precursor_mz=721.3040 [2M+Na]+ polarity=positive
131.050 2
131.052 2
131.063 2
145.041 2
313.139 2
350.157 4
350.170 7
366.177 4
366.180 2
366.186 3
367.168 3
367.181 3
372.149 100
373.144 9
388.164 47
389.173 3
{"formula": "C16H23N5O2S", "name": "4-methyl-N-{2-[(2-methylcyclohexyl)oxy]ethyl}-2-(4H-1,2,4-triazol-3-yl)-1,3-thiazole-5-carboxamide", "smiles": "Cc1nc(-c2nnc[nH]2)sc1C(=O)NCCOC1CCCCC1C", "instrument": "Bruker timsTOF Pro 2", "collision_energy": "20/40/60 eV combined", "ccs": "275.6"}
